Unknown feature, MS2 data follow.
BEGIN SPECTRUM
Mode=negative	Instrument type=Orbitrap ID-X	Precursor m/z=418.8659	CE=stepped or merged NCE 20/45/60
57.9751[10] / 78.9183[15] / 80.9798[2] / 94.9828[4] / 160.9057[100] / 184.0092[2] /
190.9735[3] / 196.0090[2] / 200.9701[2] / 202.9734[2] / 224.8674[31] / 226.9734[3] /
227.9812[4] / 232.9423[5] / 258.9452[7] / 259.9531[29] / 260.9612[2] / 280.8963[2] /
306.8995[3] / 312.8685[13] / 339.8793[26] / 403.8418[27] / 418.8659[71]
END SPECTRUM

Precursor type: [M-H]-
What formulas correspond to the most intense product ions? 403.8418 C11H5BrN2O2S4-; 259.9531 C11H4N2S3-; 258.9452 C11H3N2S3-; 224.8674 C4H2BrO2S2-; 160.9057 C4H2BrS-; 78.9183 Br-
Which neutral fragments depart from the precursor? CH3 (a methyl radical) to 403.8418
Diagnostic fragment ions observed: 78.9183 = bromide
What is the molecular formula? C12H9BrN2O2S4
How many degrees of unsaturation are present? 9
Compound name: Cyto6H6
Report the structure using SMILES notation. Brc1ccc(S(=O)(=O)Nc2ccc3nc(SC)sc3c2)s1
